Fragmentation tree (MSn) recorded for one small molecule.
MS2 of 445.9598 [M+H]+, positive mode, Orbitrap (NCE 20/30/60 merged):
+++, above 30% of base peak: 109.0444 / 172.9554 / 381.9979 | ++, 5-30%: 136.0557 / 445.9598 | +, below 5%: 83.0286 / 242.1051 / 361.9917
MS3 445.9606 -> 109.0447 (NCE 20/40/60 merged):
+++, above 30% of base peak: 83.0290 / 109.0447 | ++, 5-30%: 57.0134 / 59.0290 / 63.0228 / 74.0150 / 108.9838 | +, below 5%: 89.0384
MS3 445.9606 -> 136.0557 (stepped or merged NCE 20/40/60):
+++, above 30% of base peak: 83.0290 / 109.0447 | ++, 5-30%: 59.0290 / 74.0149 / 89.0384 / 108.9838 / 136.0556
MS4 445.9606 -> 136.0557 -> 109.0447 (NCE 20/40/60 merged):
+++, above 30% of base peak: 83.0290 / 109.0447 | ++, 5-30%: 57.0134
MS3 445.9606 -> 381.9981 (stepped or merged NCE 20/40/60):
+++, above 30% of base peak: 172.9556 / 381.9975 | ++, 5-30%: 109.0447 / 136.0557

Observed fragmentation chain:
C16H11Cl2FN3O3S2+ -(C9H5Cl2N3O3S2)-> C7H6F+
Question: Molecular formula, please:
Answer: C16H10Cl2FN3O3S2
Question: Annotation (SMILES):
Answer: c1(S(=O)(=O)Cc2ccccc2F)nnc(NC(=O)c2ccc(Cl)cc2Cl)s1
